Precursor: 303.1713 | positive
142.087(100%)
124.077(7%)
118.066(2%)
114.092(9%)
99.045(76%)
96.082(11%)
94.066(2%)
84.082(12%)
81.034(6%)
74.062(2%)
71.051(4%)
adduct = [M+H]+
candidate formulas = C12H25F3N2OS (+0.2 ppm), C10H22N8OS (+1.0 ppm), C17H22N2O3 (+3.2 ppm), C12H20F2N6O (-8.7 ppm); 22 CHNOPSFCl formulas within 10 ppm
formula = C17H22N2O3
fragments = 142.087 C7H12NO2+, 99.045 C5H7O2+, 84.082 C5H10N+
smiles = O=C(O)C1CCCN(CC(=O)N2CCCc3ccccc32)C1
name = 1-[2-oxo-2-(1,2,3,4-tetrahydroquinolin-1-yl)ethyl]piperidine-3-carboxylic acid
instrument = Bruker timsTOF Pro 2
collision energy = 60 eV
ccs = 174.8
